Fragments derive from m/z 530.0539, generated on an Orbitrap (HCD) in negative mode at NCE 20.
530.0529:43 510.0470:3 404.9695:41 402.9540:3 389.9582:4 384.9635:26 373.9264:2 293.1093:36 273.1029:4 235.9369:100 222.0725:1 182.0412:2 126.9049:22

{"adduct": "[M-H]-", "formula": "C21H21F3IN3O2", "precursor_ion": "C21H20F3IN3O2-", "fragments": "235.9369 C6H4FIN-; 126.9049 I-", "diagnostic_ions": "126.9049 = iodide", "groups": "amide, alcohol, secondary amine, aniline nitrogen, benzene ring, piperidine, aryl fluoride", "smiles": "O=C(c1ccc(F)c(F)c1Nc1ccc(I)cc1F)N1CC(O)(C2CCCCN2)C1", "name": "Cobimetinib"}
